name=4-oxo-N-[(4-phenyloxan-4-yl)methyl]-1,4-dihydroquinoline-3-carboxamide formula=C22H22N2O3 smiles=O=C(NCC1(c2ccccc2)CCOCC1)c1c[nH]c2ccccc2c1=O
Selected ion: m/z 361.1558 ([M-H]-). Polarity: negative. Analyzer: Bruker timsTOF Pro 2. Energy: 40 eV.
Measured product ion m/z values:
143.0374 = 53 "C9H5NO-"
157.0530 = 35 "C10H7NO-"
171.0322 = 42 "C10H5NO2-"
199.0509 = 16 "C11H7N2O2-"
200.0588 = 75 "C11H8N2O2-"
361.1551 = 100 "C22H21N2O3-"
CCS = 189.7
